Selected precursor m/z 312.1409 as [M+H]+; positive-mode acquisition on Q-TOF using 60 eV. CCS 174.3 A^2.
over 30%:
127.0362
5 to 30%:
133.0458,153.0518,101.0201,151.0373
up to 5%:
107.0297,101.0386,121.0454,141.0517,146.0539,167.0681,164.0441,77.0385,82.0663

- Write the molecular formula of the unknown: C16H19F2NO3
- Structural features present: amide; alcohol; benzene ring; piperidine; aryl fluoride
- Proposed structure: O=C(N1CCC(Cc2cc(F)ccc2F)CC1)C1(O)COC1
